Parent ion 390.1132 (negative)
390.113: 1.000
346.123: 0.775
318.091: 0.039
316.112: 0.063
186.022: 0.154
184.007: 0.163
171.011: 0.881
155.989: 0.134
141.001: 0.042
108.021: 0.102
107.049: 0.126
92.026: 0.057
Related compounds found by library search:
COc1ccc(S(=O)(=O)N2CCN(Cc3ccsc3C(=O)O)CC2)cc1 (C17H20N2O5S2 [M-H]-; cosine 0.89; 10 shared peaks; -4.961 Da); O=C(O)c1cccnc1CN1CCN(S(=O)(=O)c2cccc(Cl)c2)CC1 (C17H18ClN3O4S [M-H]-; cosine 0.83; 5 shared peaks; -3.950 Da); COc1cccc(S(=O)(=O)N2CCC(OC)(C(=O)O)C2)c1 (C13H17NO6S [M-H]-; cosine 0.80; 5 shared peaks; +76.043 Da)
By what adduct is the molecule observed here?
[M-H]-
Elemental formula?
C18H21N3O5S
Which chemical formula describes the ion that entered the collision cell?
C18H20N3O5S-
Label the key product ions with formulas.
346.123 C17H20N3O3S-, 186.022 C7H8NO3S-, 184.007 C7H6NO3S-, 171.011 C7H7O3S-, 107.049 C7H7O-
Assigned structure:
COc1ccc(S(=O)(=O)N2CCN(Cc3ncccc3C(=O)O)CC2)cc1
Which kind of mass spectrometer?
Bruker timsTOF Pro 2
CE:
stepped 20/40/60 eV
CCS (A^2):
204.2
